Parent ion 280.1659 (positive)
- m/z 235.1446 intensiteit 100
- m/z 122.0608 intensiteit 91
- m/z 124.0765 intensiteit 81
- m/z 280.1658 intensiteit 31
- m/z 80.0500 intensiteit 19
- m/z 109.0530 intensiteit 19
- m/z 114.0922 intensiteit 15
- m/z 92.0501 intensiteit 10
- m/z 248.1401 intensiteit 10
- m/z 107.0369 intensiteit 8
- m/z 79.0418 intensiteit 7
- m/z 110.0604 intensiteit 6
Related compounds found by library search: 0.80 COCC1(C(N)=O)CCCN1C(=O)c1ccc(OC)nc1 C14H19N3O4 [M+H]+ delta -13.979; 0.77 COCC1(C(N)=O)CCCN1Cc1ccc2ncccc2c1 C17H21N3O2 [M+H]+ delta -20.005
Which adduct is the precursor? [M+H]+
Formula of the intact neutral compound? C14H21N3O3
Interpreted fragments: 235.1446 C13H19N2O2+; 124.0765 C7H10NO+; 122.0608 C7H8NO+; 109.0530 C6H7NO+; 80.0500 C5H6N+
Annotated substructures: amide, methoxy, tertiary amine, pyridine, pyrrolidine
Compound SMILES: COCC1(C(N)=O)CCCN1Cc1cncc(OC)c1
Instrument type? Bruker timsTOF Pro 2
Which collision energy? 20/40/60 eV combined
CCS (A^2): 165.0
